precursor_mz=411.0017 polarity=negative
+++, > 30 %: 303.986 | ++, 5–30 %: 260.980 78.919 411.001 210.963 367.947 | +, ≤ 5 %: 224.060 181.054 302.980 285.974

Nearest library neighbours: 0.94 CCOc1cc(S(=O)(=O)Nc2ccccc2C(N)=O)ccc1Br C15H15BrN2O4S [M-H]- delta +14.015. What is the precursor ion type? [M-H]-. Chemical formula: C16H17BrN2O4S. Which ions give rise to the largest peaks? 367.947 C13H9BrN2O4S-; 78.919 Br-. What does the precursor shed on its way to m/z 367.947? C3H7. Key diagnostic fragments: 78.919 = bromide. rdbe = 9. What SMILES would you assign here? CCCOc1cc(S(=O)(=O)Nc2ccccc2C(N)=O)ccc1Br. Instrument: Bruker timsTOF Pro 2. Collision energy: 40 eV. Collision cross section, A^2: 250.8.
